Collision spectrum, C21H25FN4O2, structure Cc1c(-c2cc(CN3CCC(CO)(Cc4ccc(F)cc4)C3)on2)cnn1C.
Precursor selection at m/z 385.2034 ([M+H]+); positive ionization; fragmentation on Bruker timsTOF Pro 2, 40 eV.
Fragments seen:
peak_mz | int | ion
----- | ----- | -----
84.0818 | 24 | C5H10N+
109.0457 | 172 | C7H6F+
113.0840 | 43 | 
135.0612 | 45 | C9H8F+
146.0533 | 43 | C10H7F+
148.0875 | 25 | 
149.0761 | 52 | C10H10F+
161.0770 | 170 | C11H10F+
176.0827 | 84 | 
177.0730 | 149 | C11H10FO+
178.1023 | 34 | C11H13FN+
179.0884 | 46 | C11H12FO+
192.1194 | 45 | C12H15FN+
204.1192 | 45 | C13H15FN+
222.1294 | 1000 | C13H17FNO+
248.1090 | 39 | 
Ion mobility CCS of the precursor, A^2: 197.8
